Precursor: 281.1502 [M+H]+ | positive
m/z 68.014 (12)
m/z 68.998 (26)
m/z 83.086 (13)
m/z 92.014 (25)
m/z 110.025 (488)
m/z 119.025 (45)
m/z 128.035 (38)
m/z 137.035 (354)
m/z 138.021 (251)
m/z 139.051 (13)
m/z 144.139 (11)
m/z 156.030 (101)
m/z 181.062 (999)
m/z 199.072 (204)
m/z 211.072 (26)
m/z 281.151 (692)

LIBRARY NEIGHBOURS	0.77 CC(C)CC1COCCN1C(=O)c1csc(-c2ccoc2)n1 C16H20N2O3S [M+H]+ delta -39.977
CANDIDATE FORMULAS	C14H20N2O4 (+2.2 ppm), C13H25ClO4 (-4.3 ppm), C8H21N6O3P (+5.9 ppm); 19 CHNOPSFCl formulas within 10 ppm
FORMULA	C14H20N2O4
FRAGMENTS	181.062 C8H9N2O3+; 137.035 C6H5N2O2+; 110.025 C5H4NO2+
SMILES	CC(C)CC1COCCN1C(=O)c1cc(O)cc(O)n1
INSTRUMENT	Bruker timsTOF Pro 2
COLLISION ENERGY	stepped 20/40/60 eV
CCS	168.7
